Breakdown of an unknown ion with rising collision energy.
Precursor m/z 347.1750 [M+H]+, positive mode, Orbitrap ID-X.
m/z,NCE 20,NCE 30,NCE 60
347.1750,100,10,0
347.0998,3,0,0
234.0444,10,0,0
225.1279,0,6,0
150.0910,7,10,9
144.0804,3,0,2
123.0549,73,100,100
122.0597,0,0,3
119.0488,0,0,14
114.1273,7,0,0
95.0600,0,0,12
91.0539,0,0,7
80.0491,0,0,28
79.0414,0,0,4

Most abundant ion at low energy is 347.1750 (C22H23N2O2+); at high energy it is 123.0549 (C6H7N2O+).
{"formula": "C22H22N2O2", "name": "N-[1-(4-ethoxyphenyl)-2-phenylethyl]isonicotinamide", "smiles": "CCOc1ccc(C(Cc2ccccc2)NC(=O)c2ccncc2)cc1"}
